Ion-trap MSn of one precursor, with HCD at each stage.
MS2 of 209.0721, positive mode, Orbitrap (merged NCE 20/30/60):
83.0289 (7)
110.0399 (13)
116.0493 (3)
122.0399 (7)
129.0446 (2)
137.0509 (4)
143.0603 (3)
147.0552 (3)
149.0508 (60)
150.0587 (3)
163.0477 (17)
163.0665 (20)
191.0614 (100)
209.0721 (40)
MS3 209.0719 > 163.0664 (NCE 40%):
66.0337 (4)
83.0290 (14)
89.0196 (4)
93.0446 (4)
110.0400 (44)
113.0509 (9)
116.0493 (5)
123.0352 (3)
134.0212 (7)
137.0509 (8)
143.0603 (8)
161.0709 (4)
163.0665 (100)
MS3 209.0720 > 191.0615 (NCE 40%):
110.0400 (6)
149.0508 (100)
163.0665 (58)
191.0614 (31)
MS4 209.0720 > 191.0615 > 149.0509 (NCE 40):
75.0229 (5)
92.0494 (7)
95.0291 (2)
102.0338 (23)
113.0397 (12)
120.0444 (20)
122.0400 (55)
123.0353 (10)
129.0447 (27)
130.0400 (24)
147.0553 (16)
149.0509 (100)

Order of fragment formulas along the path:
C10H10FN2O2+ -(CH2O2)-> C9H8FN2+
C10H10FN2O2+ -(H2O)-> C10H8FN2O+ -(C2H2O)-> C8H6FN2+
1. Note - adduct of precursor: [M+H]+
2. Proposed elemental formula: C10H9FN2O2
3. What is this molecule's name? 3-(4-fluoro-1H-1,3-benzodiazol-2-yl)propanoic acid
4. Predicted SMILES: O=C(O)CCc1nc2c(F)cccc2[nH]1
